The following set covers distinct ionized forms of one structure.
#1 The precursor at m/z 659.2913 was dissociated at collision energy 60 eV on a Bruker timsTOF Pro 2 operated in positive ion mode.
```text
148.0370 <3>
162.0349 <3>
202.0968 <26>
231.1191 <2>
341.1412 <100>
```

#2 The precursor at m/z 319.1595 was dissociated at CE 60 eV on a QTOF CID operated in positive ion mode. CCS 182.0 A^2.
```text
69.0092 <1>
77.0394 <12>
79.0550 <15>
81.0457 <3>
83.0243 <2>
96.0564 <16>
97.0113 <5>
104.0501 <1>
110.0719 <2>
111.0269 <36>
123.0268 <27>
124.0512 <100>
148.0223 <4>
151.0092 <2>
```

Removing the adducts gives 318.1510 from 659.2913 as [2M+Na]+, 318.1522 from 319.1595 as [M+H]+.
Elemental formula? C16H22N4OS. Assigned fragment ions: from the [M+H]+ precursor, 124.0512 C5H6N3O+, 123.0268 C7H7S+, 111.0269 C6H7S+, 97.0113 C5H5S+, 96.0564 C4H6N3+. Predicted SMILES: CCC(C)n1nc(NC(=O)N2CCc3sccc3C2)cc1C.
